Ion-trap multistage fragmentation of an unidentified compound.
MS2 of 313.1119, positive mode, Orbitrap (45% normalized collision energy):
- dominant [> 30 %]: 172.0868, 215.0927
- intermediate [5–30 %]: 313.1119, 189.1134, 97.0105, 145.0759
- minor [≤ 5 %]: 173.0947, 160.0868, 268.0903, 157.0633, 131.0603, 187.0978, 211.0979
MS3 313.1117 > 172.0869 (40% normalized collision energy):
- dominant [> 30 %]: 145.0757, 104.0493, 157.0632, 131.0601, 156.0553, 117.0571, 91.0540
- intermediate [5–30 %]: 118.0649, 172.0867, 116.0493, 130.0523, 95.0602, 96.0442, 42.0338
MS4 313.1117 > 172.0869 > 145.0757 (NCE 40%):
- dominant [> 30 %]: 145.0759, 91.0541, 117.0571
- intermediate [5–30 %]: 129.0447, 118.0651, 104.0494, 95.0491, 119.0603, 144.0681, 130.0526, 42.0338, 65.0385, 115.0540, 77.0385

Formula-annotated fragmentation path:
C16H17N4OS+ -(C6H7NOS)-> C10H10N3+ -(CHN)-> C9H9N2+
Which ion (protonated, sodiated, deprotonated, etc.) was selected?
[M+H]+
What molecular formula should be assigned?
C16H16N4OS
SMILES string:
Cn1cc(-c2cncc(CNC(=O)Cc3ccsc3)c2)cn1
